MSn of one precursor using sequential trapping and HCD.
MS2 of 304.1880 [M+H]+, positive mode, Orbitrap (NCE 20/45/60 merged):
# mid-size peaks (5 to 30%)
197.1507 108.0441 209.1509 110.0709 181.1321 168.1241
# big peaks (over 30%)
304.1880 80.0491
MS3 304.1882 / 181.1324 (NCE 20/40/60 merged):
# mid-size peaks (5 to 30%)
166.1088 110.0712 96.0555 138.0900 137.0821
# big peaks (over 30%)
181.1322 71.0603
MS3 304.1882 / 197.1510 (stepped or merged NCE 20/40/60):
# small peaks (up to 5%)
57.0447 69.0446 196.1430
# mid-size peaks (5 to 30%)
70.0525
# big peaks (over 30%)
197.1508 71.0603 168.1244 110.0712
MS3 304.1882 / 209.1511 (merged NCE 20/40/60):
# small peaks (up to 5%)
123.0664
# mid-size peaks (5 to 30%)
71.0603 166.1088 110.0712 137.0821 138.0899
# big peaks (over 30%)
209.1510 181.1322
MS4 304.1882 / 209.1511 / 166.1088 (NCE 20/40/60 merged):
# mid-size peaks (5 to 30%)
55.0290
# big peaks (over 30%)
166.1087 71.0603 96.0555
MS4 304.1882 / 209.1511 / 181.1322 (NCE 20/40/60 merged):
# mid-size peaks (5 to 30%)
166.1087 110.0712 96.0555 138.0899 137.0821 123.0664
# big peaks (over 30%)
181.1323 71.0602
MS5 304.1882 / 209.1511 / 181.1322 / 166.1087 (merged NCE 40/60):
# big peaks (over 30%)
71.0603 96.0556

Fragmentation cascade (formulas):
C14H22N7O+, minus C6H7N2O gives C8H15N5+
C14H22N7O+, minus C6H5NO gives C8H17N6+
C14H22N7O+, minus C5H5NO gives C9H17N6+, minus C2H5N gives C7H12N5+
C14H22N7O+, minus C5H5NO gives C9H17N6+, minus CH2N gives C8H15N5+, minus CH3 gives C7H12N5+
formula: C14H21N7O
smiles: CN(C)c1nc(CNC(=O)Cn2cccc2)nc(N(C)C)n1
